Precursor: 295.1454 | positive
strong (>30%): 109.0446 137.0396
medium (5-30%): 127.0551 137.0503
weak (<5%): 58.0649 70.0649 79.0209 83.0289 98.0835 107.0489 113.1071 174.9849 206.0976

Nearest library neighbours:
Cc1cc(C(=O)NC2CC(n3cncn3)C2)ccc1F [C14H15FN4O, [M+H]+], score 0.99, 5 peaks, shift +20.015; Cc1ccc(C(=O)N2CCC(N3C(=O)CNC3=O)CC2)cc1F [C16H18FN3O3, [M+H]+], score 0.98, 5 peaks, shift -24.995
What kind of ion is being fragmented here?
[M+H]+
If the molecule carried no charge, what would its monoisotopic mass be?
294.1380
Candidate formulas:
C15H19FN2O3 (+0.5 ppm), C12H24Cl2N4 (+1.1 ppm), C13H21F3N2S (+1.3 ppm), C8H19FN8OS (-1.8 ppm), C10H19F5N2O2 (+4.9 ppm); 13 CHNOPSFCl formulas within 5 ppm
Q: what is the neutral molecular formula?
C15H19FN2O3
Can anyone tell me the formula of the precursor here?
C15H20FN2O3+
Lost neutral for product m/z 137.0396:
C7H14N2O2
What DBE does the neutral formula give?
7
Enter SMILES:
O=C(O)CN1CCCN(C(=O)c2ccc(F)c(C)c2)CC1
Instrument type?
Orbitrap ID-X
Which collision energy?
NCE 60
